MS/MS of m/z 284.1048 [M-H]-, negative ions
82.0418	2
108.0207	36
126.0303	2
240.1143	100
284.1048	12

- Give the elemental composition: C15H15N3O3
- MS2 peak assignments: 240.1143 C14H14N3O-; 108.0207 C4H2N3O-
- Moieties: carboxylic acid, amide, benzene ring, pyrazole
- Write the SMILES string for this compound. O=C(O)c1n[nH]cc1NC(=O)C1CCCc2ccccc21
- Instrument: Bruker timsTOF Pro 2
- CE: 20 eV
- CCS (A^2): 169.6
